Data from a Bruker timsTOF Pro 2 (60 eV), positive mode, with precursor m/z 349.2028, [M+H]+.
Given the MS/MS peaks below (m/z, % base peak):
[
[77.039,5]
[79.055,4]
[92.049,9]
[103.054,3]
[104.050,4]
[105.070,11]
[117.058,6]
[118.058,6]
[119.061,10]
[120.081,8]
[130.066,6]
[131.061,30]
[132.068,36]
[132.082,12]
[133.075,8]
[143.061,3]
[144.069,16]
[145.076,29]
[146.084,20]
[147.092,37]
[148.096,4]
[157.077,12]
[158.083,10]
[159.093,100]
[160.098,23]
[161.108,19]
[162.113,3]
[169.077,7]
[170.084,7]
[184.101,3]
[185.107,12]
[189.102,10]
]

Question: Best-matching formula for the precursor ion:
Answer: C21H25N4O+
Question: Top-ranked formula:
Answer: C21H24N4O
Question: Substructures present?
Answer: alcohol; benzene ring; imidazole
Question: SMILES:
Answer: CCc1nc2ccccc2n1CC(O)Cn1cnc2cc(C)c(C)cc21
